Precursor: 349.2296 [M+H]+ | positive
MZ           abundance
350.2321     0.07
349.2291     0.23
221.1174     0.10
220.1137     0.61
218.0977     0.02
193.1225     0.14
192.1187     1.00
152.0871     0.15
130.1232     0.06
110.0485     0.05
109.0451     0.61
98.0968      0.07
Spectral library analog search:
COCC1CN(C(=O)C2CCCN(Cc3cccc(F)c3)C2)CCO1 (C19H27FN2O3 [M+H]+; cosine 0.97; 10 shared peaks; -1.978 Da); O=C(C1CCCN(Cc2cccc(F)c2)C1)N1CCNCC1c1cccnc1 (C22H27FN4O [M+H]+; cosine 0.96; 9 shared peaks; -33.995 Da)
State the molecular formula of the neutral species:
C20H29FN2O2
Formula, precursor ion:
C20H30FN2O2+
Major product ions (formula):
220.1137 C13H15FNO+; 192.1187 C12H15FN+; 152.0871 C9H11FN+; 109.0451 C7H6F+; 98.0968 C6H12N+
Diagnostic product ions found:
109.0451 = fluorobenzyl
Which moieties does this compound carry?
amide, methoxy, tertiary amine, benzene ring, piperidine, aryl fluoride
Top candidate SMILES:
COC1CCCN(C(=O)C2CCCN(Cc3cccc(F)c3)C2)CC1
Instrument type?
Bruker timsTOF Pro 2
Which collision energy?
40 eV
Collision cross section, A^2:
179.8
